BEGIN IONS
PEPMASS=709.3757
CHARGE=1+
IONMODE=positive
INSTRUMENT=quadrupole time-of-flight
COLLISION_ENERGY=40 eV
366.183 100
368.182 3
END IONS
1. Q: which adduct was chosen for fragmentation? [2M+Na]+
2. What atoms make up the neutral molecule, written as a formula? C16H29N3O3S
